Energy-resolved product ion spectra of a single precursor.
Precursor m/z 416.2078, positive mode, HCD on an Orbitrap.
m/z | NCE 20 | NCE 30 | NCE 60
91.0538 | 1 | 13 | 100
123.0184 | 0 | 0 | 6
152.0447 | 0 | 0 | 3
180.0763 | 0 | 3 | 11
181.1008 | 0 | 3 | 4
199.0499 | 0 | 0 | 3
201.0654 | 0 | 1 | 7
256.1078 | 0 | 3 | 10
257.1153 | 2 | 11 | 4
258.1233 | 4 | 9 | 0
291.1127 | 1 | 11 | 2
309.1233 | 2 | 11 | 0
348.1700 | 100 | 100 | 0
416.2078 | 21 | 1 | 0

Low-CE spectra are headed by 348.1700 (C21H22N3O2+); high-CE spectra are headed by 91.0538 (C7H7+).
Identify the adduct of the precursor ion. [M+H]+. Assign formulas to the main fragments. 348.1700 C21H22N3O2+, 291.1127 C18H15N2O2+, 257.1153 C14H15N3O2+, 91.0538 C7H7+. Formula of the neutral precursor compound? C24H25N5O2. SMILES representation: O=C(NCCCn1ccnc1)c1cn(Cc2ccccc2)nc1OCc1ccccc1.
